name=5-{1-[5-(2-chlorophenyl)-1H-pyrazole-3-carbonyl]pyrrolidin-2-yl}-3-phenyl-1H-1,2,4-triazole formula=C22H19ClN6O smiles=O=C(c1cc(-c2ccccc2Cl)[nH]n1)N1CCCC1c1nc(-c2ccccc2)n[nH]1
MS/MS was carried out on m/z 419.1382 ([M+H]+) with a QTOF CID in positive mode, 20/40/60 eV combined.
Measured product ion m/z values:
+++ above 30% of base peak: 198.103 [C12H12N3+] 205.017 [C10H6ClN2O+] 419.139 [C22H20ClN6O+]
++ 5-30%: 146.072 [C8H8N3+] 149.016 150.011 186.103 [C11H12N3+] 215.130 [C12H15N4+] 274.075 [C14H13ClN3O+]
+ below 5%: 95.061 104.050 223.028
CCS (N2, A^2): 206.0
